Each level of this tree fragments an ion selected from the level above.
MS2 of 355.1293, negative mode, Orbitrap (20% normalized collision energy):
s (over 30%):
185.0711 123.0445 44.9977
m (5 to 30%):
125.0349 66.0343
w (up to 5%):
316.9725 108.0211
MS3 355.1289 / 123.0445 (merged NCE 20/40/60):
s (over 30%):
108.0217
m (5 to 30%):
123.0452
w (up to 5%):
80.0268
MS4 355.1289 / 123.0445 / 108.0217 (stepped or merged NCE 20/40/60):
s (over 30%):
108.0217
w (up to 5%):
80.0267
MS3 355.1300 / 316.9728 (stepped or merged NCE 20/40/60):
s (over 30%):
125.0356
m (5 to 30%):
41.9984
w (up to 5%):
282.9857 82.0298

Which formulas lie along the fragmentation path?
C19H19N2O5-, minus C12H12N2O3 gives C7H7O2-, minus CH3 gives C6H4O2-
Ionization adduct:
[M+HCOO]-
Suggest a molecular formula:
C18H18N2O3
Proposed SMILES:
c1cccc(NC(=O)NCC#CCOc2ccccc2OC)c1
